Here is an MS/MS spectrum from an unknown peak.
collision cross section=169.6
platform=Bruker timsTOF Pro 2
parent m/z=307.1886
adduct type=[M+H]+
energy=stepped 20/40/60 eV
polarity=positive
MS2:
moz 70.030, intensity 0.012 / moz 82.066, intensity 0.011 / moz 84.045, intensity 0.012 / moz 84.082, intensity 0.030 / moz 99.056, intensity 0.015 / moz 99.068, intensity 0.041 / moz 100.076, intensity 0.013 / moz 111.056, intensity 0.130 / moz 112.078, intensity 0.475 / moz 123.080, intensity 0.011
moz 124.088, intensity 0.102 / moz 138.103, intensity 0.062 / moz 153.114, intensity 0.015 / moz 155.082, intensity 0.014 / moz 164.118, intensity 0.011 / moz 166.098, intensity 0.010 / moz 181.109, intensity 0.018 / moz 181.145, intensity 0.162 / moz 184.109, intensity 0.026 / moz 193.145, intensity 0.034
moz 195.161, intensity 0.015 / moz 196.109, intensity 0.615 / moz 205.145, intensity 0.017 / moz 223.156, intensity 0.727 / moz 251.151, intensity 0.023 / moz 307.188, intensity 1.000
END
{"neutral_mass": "306.1804", "precursor_ion": "C14H23N6O2+", "fragments": "223.156 C11H19N4O+; 196.109 C9H14N3O2+; 112.078 C6H10NO+", "formula": "C14H22N6O2", "smiles": "c1(C(C)C)nc(CN2CC(C)OC(c3nnc(C)o3)C2)n[nH]1"}
